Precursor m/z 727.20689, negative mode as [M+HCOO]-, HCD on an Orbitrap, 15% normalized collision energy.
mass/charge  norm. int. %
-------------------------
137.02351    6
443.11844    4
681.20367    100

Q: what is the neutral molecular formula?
C31H38O17
Assign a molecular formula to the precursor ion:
C32H39O19-
Likely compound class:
Phenylpropanoids and polyketides > Cinnamic acids and derivatives > Hydroxycinnamic acids and derivatives
Compound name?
Tenuifoliside A
Deduced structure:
COc1cc(C=CC(=O)OC2C(O)C(CO)OC2(CO)OC2OC(COC(=O)c3ccc(O)cc3)C(O)C(O)C2O)cc(OC)c1OC
Natural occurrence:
Polygala tenuifolia, Polygala sibirica
